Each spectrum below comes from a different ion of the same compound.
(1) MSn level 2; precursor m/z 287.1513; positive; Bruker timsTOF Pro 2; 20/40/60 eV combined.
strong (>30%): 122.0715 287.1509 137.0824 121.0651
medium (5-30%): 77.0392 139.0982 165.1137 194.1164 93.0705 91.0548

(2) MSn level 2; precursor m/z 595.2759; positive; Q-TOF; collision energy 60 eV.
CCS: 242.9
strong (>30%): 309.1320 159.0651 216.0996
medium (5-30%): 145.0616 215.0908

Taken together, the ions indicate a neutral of 286.1440 from 287.1513 as [M+H]+, 286.1433 from 595.2759 as [2M+Na]+.
1. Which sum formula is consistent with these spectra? C15H18N4O2
2. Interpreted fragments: from the [2M+Na]+ precursor, 309.1320 C15H18N4NaO2+, 216.0996 C11H15NNaO2+, 215.0908 C9H12N4NaO+, 145.0616 C8H10NaO+
3. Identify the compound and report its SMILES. CC(Oc1ccccc1)C(=O)NC1CCCn2ncnc21
